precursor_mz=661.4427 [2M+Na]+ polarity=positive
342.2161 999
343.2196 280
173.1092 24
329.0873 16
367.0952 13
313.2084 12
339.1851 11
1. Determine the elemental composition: C18H29N3O2
2. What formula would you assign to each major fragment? 342.2161 C18H29N3NaO2+
3. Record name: N-[(1-methoxycyclohexyl)methyl]-2-(1-methyl-1H-pyrrol-2-yl)pyrrolidine-1-carboxamide
4. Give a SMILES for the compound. COC1(CNC(=O)N2CCCC2c2cccn2C)CCCCC1
5. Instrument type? Bruker timsTOF Pro 2
6. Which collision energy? 40 eV
7. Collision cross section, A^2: 255.4
